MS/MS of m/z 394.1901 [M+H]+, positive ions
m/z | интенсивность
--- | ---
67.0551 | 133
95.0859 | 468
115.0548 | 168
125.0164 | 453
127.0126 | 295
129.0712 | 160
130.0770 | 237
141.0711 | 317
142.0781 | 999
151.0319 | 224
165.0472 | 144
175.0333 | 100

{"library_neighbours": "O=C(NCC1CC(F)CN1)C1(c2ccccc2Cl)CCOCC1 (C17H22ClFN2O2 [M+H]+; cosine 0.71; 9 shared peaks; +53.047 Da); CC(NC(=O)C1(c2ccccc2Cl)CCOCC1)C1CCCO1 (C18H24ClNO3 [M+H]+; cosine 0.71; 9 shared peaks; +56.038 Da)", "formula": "C20H28ClN3O3", "fragments": "151.0319 C9H8Cl+, 142.0781 C11H10+, 141.0711 C11H9+, 130.0770 C10H10+, 129.0712 C10H9+, 125.0164 C7H6Cl+, 115.0548 C9H7+, 95.0859 C7H11+", "rdbe": "8", "smiles": "NCCC1CCC(NC(=O)C(=O)N2CC(CO)C(c3ccc(Cl)cc3)C2)C1", "instrument": "Bruker timsTOF Pro 2", "collision_energy": "60 eV", "ccs": "201.5"}
